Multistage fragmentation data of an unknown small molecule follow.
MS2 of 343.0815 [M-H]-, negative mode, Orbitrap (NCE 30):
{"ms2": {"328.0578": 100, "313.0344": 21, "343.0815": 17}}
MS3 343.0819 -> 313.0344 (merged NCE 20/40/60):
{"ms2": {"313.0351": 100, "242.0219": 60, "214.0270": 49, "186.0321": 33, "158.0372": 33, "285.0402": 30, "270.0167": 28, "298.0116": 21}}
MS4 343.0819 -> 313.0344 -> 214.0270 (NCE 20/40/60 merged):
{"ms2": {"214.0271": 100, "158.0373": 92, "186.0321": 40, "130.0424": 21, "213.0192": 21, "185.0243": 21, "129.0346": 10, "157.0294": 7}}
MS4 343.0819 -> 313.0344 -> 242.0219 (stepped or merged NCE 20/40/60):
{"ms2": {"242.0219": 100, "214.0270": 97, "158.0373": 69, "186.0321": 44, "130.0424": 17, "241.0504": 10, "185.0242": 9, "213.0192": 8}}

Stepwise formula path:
C18H15O7- -(C2H6)-> C16H9O7-
Suggest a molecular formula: C18H16O7. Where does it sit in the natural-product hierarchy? Polyketides / Polycyclic aromatic polyketides / Anthraquinones and anthrones. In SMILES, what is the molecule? COc1cc2c(c(O)c1OC)C(=O)c1c(cc(C)c(O)c1OC)C2=O. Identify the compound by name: Obtusin.
